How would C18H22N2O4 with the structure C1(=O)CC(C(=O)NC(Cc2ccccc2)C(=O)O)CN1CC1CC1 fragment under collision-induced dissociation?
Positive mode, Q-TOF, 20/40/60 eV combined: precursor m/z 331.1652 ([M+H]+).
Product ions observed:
120.0814, 1.000 "C8H10N+"; 331.1661, 1.000 "C18H23N2O4+"; 231.1136, 0.909 "C13H15N2O2+"; 285.1606, 0.461 "C17H21N2O2+"; 277.1193, 0.416 "C14H17N2O4+"; 84.0819, 0.333 "C5H10N+"; 202.0871, 0.256 "C12H12NO2+"; 103.0550, 0.221 "C8H7+"; 214.0868, 0.209 "C13H12NO2+"; 248.0923, 0.201 "C13H14NO4+"; 243.1135, 0.195 "C14H15N2O2+"; 166.0869, 0.118 "C9H12NO2+"; 230.0823, 0.113 "C13H12NO3+"; 260.0930, 0.097 "C14H14NO4+"; 289.1194, 0.092 "C15H17N2O4+"; 84.0452, 0.080 "C4H6NO+"; 132.0817, 0.079 "C9H10N+"; 91.0549, 0.072 "C7H7+"; 184.0973, 0.069; 259.1093, 0.067 "C14H15N2O3+"
Ion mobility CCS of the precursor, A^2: 179.1
